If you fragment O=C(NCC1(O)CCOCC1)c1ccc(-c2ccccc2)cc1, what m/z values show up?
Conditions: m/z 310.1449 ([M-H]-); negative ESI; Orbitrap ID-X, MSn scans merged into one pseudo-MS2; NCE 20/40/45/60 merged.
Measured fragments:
> 30 %: 310.1448 [C19H20NO3-] | 5–30 %: 262.1237 [C18H16NO-], 252.1031 [C16H14NO2-], 210.0923 [C14H12NO-], 208.0766 [C14H10NO-], 196.0768 [C13H10NO-], 41.9983 [CNO-] | ≤ 5 %: 209.0970, 183.0812 [C13H11O-], 153.0709 [C12H9-], 98.0246 [C4H4NO2-], 80.0505 [C5H6N-], 70.0296 [C3H4NO-], 69.0341 [C4H5O-]
